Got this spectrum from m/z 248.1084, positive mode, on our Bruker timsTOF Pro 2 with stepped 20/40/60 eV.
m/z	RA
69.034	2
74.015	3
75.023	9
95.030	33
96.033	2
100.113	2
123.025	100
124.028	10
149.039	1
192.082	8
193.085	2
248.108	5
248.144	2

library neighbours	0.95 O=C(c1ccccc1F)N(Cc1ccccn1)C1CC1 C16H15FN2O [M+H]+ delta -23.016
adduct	[M+H-H2O]+
neutral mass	265.1114
candidate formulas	C14H16FNO3 (+1.0 ppm), C9H20ClN5S (-4.2 ppm), C8H17FN5O2P (+4.9 ppm), C17H15NO2 (+5.3 ppm), C9H16F5NO2 (+5.9 ppm); 17 CHNOPSFCl formulas within 10 ppm
formula	C14H16FNO3
precursor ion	C14H15FNO2+
fragments	123.025 C7H4FO+, 95.030 C6H4F+, 75.023 C6H3+
smiles	CC(CN(C(=O)c1ccccc1F)C1CC1)C(=O)O
name	3-[N-cyclopropyl-1-(2-fluorophenyl)formamido]-2-methylpropanoic acid
